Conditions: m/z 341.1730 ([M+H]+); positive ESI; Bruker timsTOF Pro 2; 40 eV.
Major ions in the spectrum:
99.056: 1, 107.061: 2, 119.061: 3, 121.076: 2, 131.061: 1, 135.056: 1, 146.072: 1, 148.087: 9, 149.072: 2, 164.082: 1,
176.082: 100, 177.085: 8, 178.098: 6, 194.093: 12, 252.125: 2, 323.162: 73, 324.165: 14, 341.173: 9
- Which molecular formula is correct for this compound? C17H20N6O2
- Propose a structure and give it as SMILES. O=C1CN(c2ccnc(C(=O)Nc3cc4n(n3)CCCC4)c2)CCN1
